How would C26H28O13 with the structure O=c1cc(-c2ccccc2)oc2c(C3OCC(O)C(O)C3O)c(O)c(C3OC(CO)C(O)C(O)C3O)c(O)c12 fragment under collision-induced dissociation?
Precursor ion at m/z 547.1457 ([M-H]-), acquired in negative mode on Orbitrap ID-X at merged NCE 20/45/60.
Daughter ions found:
280.073[0.26] C17H12O4-
281.080[0.66] C17H13O4-
307.060[0.10] C18H11O5-
309.075[0.27] C18H13O5-
337.070[1.00] C19H13O6-
349.070[0.11] C20H13O6-
367.080[0.72] C20H15O7-
547.144[0.43] C26H27O13-
